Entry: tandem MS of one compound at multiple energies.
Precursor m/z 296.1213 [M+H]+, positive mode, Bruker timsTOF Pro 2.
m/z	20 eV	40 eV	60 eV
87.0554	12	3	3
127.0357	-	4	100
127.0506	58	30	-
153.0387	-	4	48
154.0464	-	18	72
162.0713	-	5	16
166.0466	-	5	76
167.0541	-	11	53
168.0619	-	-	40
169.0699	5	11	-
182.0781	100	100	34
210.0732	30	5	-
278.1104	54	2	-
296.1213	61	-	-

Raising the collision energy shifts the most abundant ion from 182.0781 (C10H10F2N+) to 127.0357 (C7H5F2+).
FRAGMENTS	278.1104 C14H14F2N3O+; 210.0732 C11H10F2NO+; 182.0781 C10H10F2N+; 169.0699 C9H9F2N+; 168.0619 C9H8F2N+; 167.0541 C9H7F2N+; 166.0466 C9H6F2N+; 162.0713 C10H9FN+
FORMULA	C14H15F2N3O2
SMILES	c1(F)cc2c(cc1F)N(CC(=O)N1CCNC1=O)CCC2
